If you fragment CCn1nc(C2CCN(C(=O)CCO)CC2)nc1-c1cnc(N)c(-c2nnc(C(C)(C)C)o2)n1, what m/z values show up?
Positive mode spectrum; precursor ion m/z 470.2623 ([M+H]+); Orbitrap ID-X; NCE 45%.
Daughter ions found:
- {73.028, 36}
- {258.110, 50}
- {270.111, 46}
- {279.095, 38}
- {298.142, 50}
- {313.153, 100}
- {315.169, 212}
- {341.185, 68}
- {370.211, 48}
- {381.216, 44}
- {396.227, 167}
- {398.243, 999}
- {410.243, 43}
- {424.223, 58}
- {440.253, 202}
- {452.253, 254}
